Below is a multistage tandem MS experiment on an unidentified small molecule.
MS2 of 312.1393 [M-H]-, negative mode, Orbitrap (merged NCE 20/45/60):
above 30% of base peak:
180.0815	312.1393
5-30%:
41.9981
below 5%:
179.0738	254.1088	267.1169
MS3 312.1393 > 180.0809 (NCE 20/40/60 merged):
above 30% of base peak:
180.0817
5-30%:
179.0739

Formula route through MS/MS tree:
C22H18NO- -(C9H8O)-> C13H10N-
FORMULA: C22H19NO
SMILES: O=C(CCc1ccccc1)Nc1ccc2c(c1)Cc1ccccc1-2
